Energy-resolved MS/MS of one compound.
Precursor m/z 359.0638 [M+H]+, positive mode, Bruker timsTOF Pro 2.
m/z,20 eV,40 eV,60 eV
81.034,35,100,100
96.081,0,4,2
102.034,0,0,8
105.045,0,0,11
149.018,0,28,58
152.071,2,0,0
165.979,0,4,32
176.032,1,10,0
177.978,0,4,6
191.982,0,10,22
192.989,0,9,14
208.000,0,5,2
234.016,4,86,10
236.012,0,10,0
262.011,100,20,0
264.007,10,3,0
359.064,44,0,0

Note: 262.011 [C11H8N3OS2+] is the top peak at low CE, replaced by 81.034 [C5H5O+] once the energy is high.
1. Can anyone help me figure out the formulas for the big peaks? 262.011 C11H8N3OS2+, 234.016 C10H8N3S2+, 81.034 C5H5O+
2. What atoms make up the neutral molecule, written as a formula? C16H14N4O2S2
3. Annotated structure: n1nc(SC(C)C(=O)NCc2ccco2)n2c1sc1ccccc12
